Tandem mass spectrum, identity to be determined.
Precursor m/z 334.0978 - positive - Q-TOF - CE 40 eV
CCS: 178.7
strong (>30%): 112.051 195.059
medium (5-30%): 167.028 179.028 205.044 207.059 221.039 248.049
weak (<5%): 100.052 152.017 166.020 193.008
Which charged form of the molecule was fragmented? [M+H]+. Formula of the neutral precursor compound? C14H15N5O3S. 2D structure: CCOc1ccc2nc(NC(=O)Cn3ncn(C)c3=O)sc2c1. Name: N-(6-ethoxy-1,3-benzothiazol-2-yl)-2-(4-methyl-5-oxo-4,5-dihydro-1H-1,2,4-triazol-1-yl)acetamide.
